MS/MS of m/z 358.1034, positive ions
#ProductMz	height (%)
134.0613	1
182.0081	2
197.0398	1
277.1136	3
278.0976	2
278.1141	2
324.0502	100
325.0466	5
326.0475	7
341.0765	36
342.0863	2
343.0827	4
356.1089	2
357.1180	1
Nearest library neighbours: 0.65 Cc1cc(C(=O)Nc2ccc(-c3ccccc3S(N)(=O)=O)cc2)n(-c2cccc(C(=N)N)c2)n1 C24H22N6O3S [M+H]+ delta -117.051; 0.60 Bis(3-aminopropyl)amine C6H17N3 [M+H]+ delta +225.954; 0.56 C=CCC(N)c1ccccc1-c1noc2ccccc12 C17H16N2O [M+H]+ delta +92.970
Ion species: [M+NH4]+
Which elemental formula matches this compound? C15H14F2N2O3S
What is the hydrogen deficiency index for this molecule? 9
SMILES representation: c1ccc(F)c(CS(=O)(=O)NCc2cccc(C(N)=O)c2)c1F
MS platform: Bruker timsTOF Pro 2
Which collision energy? 20 eV
CCS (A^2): 177.0
